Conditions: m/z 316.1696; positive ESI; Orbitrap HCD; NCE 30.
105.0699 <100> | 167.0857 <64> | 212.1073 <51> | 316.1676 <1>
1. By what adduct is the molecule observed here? [M+H]+
2. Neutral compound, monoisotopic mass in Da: 315.1623
3. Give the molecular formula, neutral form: C22H21NO
4. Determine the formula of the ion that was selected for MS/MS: C22H22NO+
5. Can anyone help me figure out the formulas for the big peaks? 212.1073 C14H14NO+; 167.0857 C13H11+; 105.0699 C8H9+
6. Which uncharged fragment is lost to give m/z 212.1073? C8H8
7. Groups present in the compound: amide, benzene ring
8. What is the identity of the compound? 2-(biphenyl-4-yl)-N-(1-phenylethyl)acetamide
9. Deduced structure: CC(NC(=O)Cc1ccc(-c2ccccc2)cc1)c1ccccc1
